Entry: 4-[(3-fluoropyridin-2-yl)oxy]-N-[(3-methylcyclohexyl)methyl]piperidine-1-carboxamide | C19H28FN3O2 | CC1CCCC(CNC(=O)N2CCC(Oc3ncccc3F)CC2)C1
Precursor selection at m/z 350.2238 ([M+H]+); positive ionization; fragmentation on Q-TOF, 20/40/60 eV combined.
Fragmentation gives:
# Intense
84.082, 237.197
# Moderate
110.061
# Faint
114.036
Collision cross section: 182.5
